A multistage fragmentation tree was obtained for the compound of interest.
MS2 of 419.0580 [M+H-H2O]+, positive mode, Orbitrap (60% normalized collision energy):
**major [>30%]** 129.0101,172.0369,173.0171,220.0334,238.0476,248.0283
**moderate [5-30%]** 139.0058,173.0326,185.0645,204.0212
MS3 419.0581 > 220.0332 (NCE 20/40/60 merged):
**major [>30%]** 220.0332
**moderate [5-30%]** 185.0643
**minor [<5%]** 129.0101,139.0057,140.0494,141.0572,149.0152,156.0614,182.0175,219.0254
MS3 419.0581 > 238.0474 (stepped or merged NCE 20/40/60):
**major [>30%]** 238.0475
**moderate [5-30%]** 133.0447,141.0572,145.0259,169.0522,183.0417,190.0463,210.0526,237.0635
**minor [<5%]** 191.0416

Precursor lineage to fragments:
C19H12BClF3N2O3+ -(C7H5BClNO2)-> C12H7F3NO+
formula: C19H13BClF3N2O4
smiles: c1c(Cl)ccc(NC(=O)c2ccc(Oc3ccc(C(F)(F)F)cc3)nc2)c1B(O)O
name: HSL-IN-1
